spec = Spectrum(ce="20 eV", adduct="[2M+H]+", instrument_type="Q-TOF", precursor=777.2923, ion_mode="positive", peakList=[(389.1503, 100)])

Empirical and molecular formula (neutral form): C23H20N2O4
Formula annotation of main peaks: 389.1503 C23H21N2O4+
